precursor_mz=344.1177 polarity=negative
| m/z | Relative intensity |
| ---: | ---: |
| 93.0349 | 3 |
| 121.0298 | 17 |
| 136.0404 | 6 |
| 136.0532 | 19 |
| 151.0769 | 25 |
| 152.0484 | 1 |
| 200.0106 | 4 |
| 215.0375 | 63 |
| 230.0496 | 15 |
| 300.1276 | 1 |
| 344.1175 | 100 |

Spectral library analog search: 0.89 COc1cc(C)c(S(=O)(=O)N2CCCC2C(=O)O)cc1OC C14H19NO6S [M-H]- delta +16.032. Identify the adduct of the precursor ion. [M-H]-. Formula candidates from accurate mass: C11H19F4N5OS (+1.0 ppm), C15H23NO6S (+1.1 ppm), C16H16FN5O3 (+3.6 ppm), C15H24ClN3O2S (-8.1 ppm), C9H21F2N7OS2 (+9.5 ppm); 64 CHNOPSFCl formulas within 10 ppm. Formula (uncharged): C15H23NO6S. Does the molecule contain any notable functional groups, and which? carboxylic acid, methoxy, sulfonamide, benzene ring. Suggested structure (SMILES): COc1cc(C)c(S(=O)(=O)NC(C(=O)O)C(C)(C)C)cc1OC. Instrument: Bruker timsTOF Pro 2. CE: 20/40/60 eV combined. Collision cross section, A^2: 176.7.
